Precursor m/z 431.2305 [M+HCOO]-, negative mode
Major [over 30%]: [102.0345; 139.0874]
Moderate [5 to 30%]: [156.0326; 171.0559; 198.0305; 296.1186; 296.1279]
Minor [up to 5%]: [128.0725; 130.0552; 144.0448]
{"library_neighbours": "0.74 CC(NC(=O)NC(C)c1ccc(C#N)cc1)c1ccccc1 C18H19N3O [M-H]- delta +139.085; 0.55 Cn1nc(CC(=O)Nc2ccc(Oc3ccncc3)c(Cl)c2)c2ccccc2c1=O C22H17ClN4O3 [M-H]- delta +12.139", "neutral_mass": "386.2318", "formula": "C21H30N4O3", "fragments": "171.0559 C10H7N2O-, 156.0326 C9H4N2O-, 139.0874 C7H11N2O-, 102.0345 C7H4N-", "rdbe": "9", "smiles": "CN(Cc1ccc(C#N)cc1)C(=O)NCC1CCCCN1C(=O)OC(C)(C)C", "name": "tert-butyl 2-[({[(4-cyanophenyl)methyl](methyl)carbamoyl}amino)methyl]piperidine-1-carboxylate", "instrument": "Bruker timsTOF Pro 2", "collision_energy": "60 eV", "ccs": "208.2"}
